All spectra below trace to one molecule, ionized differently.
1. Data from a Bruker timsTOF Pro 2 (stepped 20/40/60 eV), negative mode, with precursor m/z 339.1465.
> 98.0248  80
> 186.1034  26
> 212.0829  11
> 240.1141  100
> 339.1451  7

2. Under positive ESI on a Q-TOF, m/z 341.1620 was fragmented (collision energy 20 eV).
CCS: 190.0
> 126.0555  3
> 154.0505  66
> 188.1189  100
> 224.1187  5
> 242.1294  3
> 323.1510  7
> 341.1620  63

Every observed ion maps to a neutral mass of 340.1538 from 339.1465 as [M-H]-, 340.1547 from 341.1620 as [M+H]+.
formula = C18H20N4O3
fragments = from the [M+H]+ precursor, 323.1510 C18H19N4O2+, 242.1294 C14H16N3O+, 224.1187 C14H14N3+, 188.1189 C11H14N3+, 154.0505 C7H8NO3+
smiles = c1(-c2cc(C)cc(C)c2)cc(NC(=O)CCN2C(=O)CCC2=O)[nH]n1
